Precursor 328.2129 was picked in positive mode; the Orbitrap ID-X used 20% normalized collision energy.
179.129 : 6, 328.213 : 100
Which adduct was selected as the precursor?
[M+H]+
Candidate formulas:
C14H30FNO6 (-0.3 ppm), C18H33NS2 (+0.6 ppm), C18H25N5O (-0.9 ppm), C10H27ClFN9 (-1.8 ppm), C15H26FN5O2 (-4.4 ppm); 9 CHNOPSFCl formulas within 5 ppm
Chemical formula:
C18H25N5O
Peak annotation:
179.129 C9H15N4+
Double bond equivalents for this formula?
9
Identify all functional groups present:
amide, tertiary amine, benzene ring, piperazine, imidazole
SMILES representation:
Cc1ccc(CNC(=O)CN2CCN(c3nccn3C)CC2)cc1
